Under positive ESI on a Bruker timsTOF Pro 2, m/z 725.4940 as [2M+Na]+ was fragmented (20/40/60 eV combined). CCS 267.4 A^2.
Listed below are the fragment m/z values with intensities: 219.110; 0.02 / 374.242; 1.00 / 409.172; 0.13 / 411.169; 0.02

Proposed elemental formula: C19H33N3O3. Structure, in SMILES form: O=C1CCCCCN1CCCNC(=O)N1CCOCC2(CCCC2)C1.
